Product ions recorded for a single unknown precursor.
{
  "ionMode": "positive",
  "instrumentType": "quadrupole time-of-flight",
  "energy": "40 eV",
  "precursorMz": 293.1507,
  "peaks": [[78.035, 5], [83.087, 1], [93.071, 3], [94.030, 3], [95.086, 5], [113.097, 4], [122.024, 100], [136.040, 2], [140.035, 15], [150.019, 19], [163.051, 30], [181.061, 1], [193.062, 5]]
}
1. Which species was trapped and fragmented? [M+H]+
2. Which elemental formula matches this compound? C15H20N2O4
3. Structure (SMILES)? CN(CCC1CCOCC1)C(=O)c1ccc(C(=O)O)cn1
4. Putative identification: 6-{methyl[2-(oxan-4-yl)ethyl]carbamoyl}pyridine-3-carboxylic acid
